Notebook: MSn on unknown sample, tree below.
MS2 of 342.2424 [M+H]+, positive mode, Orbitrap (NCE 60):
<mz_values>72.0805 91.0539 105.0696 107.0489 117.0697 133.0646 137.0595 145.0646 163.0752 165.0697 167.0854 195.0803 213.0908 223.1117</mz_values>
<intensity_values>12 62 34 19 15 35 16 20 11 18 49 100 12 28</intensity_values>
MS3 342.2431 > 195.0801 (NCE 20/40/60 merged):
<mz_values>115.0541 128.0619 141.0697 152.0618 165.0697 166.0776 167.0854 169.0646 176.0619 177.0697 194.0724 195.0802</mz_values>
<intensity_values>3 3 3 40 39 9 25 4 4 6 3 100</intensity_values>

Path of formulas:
C22H32NO2+ -(C8H21NO)-> C14H11O+
{"formula": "C22H31NO2", "class": "Benzene and substituted derivatives / Diphenylmethanes", "smiles": "CC(C)N(CCC(c1ccccc1)c1cc(CO)ccc1O)C(C)C", "name": "Desfesoterodine"}
